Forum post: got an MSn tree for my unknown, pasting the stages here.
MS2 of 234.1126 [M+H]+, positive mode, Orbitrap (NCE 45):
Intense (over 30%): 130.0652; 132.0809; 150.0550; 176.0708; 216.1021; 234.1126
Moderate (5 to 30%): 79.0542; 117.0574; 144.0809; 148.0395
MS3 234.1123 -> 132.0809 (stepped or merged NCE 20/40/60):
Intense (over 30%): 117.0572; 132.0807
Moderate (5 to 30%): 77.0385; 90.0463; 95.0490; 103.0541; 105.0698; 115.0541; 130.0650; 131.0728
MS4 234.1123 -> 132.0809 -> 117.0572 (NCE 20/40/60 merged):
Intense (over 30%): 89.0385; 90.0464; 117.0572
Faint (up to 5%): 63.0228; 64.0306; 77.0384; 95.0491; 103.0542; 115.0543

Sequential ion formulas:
C13H16NO3+ -(C4H6O3)-> C9H10N+ -(CH3)-> C8H7N+
Question: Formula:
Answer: C13H15NO3
Question: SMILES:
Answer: C(=O)(O)c1ccc(N2CC3CCC(C2)O3)cc1
